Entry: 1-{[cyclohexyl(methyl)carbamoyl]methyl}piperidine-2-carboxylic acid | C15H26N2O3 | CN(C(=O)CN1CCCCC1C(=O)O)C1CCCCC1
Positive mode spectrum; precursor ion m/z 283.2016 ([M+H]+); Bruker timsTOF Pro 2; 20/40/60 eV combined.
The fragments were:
142.087 999 C7H12NO2+
114.092 723 C6H12NO+
283.202 604 C15H27N2O3+
84.081 308 C5H10N+
237.196 191 C14H25N2O+
96.081 190 C6H10N+
114.128 63 C7H16N+
